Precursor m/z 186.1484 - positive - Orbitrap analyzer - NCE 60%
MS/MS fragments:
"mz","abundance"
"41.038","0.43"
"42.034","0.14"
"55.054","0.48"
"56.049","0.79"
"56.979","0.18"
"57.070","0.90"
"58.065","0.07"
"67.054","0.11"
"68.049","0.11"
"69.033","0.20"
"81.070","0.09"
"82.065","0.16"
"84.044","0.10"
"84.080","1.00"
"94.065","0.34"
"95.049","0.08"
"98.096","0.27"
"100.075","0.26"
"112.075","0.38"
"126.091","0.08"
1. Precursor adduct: [M+H]+
2. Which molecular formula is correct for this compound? C10H19NO2
3. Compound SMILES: CC(C)CN1CCC(C(=O)O)CC1
